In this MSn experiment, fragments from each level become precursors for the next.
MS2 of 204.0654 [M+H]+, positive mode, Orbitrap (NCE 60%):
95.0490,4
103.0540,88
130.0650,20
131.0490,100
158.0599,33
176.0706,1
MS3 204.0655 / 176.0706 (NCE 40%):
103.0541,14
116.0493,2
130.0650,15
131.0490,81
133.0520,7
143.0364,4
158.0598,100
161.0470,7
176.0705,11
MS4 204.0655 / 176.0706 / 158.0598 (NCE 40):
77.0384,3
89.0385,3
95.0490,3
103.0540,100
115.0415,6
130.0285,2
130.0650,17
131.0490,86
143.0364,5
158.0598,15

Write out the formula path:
C11H10NO3+, minus CO gives C10H10NO2+, minus H2O gives C10H8NO+
Q: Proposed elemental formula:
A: C11H9NO3
Q: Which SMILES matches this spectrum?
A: O=C(O)Cc1cc2ccccc2c(=O)[nH]1
Q: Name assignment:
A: 2-(1-oxo-1,2-dihydroisoquinolin-3-yl)acetic acid
